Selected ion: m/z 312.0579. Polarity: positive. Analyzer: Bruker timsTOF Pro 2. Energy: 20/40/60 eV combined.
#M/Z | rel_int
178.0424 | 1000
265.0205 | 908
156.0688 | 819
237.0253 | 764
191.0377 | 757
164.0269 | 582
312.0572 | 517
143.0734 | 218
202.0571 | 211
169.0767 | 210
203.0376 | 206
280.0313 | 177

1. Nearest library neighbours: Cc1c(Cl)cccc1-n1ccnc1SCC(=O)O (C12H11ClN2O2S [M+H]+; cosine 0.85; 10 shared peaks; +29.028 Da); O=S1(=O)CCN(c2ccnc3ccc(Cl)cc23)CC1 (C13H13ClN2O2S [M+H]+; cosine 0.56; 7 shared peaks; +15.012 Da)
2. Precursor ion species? [M+H]+
3. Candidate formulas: C9H12F6NO2P (-1.2 ppm), C11H5N9O3 (-2.9 ppm), C13H14ClN3O2S (+3.5 ppm), C12H16Cl2FNO3 (+4.8 ppm); 71 CHNOPSFCl formulas within 10 ppm
4. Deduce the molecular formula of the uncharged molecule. C13H14ClN3O2S
5. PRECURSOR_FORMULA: C13H15ClN3O2S+
6. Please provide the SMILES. CONC(=O)CSc1nccn1-c1cccc(Cl)c1C
